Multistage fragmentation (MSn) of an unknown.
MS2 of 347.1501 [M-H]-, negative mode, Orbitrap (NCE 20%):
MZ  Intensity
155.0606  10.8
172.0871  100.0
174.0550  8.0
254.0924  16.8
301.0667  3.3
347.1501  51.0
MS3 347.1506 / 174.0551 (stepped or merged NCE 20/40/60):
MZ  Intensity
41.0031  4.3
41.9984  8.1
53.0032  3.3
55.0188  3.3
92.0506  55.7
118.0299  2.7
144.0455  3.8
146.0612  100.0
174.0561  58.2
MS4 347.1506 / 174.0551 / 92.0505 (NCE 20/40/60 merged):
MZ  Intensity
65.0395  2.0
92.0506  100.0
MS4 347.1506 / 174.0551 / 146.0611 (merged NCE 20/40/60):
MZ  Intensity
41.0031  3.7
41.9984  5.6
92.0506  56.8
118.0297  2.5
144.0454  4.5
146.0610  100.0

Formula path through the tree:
C20H19N4O2-, minus C10H11N3 gives C10H8NO2-, minus C4H2O2 gives C6H6N-
C20H19N4O2-, minus C10H11N3 gives C10H8NO2-, minus CO gives C9H8NO-
- What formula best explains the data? C20H20N4O2
- In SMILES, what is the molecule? Cc1[nH]c2ccccc2c1C=NNC(=O)CCC(=O)Nc1ccccc1
- Compound: 4-{2-[(2-methyl-1H-indol-3-yl)methylene]hydrazino}-4-oxo-N-phenylbutanamide
